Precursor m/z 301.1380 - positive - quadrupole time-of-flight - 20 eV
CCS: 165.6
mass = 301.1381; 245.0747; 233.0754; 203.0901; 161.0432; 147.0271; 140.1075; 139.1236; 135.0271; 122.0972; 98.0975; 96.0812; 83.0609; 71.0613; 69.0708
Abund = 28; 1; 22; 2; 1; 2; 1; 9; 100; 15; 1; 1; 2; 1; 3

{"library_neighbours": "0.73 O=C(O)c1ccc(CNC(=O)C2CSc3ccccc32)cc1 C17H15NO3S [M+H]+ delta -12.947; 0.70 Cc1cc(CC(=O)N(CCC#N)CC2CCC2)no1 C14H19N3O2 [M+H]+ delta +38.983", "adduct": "[M+H]+", "candidate_formulas": "C17H20N2OS (+3.6 ppm), C9H16F4N6O (-4.8 ppm), C16H22ClFO2 (+5.0 ppm), C10H21FN2O7 (-8.5 ppm); 36 CHNOPSFCl formulas within 10 ppm", "formula": "C17H20N2OS", "fragments": "233.0754 C12H13N2OS+; 139.1236 C8H15N2+; 135.0271 C8H7S+; 122.0972 C8H12N+", "smiles": "CC(C1CC1)N(CCC#N)C(=O)C1CSc2ccccc21"}
